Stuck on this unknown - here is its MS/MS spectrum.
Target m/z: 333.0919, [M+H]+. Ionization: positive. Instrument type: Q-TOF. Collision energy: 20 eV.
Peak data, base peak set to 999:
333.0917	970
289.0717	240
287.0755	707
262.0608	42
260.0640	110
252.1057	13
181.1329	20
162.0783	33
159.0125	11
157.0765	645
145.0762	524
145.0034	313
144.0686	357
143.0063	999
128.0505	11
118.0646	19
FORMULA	C16H14ClFN4O
SMILES	n1nn(-c2ccc(NCc3ccc(F)c(Cl)c3)cc2)cc1CO
